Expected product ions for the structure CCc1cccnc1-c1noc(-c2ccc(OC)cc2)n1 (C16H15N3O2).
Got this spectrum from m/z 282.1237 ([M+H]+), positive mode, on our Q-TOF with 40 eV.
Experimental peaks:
abundant: [135.045 77.040]
less abundant: [107.050 92.026]
low abundance: [79.055]
CCS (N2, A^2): 166.5
